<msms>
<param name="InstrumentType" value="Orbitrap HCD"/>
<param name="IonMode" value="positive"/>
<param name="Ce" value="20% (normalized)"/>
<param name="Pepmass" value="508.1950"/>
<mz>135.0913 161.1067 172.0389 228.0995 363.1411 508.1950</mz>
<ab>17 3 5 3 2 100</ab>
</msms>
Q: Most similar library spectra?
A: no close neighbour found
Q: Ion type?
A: [M+H]+
Q: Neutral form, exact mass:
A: 507.1882
Q: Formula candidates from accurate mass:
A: C27H24F3N5O2 (-1.0 ppm), C19H35ClFNO11 (-1.1 ppm), C21H34NO11P (+1.5 ppm), C18H33Cl2F6N3O2 (+4.6 ppm); 154 CHNOPSFCl formulas within 5 ppm
Q: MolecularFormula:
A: C27H24F3N5O2
Q: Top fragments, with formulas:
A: 172.0389 C10H6NO2+, 161.1067 C10H13N2+, 135.0913 C8H11N2+
Q: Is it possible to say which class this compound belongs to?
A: Benzene and substituted derivatives / Anilides
Q: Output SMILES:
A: O=C(Nc1cc(C(F)(F)F)ccc1N1CCN(Cc2ccccn2)CC1)c1ccc(-c2ccncc2)o1
Q: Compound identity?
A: SPHINX31
